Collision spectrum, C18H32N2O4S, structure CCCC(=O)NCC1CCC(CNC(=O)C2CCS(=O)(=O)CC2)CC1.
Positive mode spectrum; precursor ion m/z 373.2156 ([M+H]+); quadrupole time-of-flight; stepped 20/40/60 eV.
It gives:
s over 30%: 133.0324	161.0273	303.1740	373.2163
m 5 to 30%: 67.0544	109.1017	126.1283	286.1475
CCS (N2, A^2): 184.9
